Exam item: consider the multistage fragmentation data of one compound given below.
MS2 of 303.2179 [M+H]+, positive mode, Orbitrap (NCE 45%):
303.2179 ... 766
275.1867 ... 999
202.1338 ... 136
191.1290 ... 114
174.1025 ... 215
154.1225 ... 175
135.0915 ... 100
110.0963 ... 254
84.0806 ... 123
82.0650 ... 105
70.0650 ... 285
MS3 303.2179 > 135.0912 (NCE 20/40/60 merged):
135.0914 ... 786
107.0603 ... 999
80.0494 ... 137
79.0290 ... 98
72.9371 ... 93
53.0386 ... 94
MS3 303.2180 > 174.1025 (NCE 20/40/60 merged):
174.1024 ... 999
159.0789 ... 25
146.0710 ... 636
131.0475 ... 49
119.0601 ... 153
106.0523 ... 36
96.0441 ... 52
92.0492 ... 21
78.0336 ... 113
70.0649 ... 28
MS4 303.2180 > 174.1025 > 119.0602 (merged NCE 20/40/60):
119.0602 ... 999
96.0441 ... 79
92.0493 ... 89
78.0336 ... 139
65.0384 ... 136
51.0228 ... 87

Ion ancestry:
C17H27N4O+ -(C9H16N2O)-> C8H11N2+
C17H27N4O+ -(C7H15NO)-> C10H12N3+ -(C3H5N)-> C7H7N2+
FORMULA	C17H26N4O
NAME	6-cyclobutyl-N-[1-(oxan-4-yl)pyrrolidin-3-yl]pyrimidin-4-amine
SMILES	c1nc(NC2CCN(C3CCOCC3)C2)cc(C2CCC2)n1
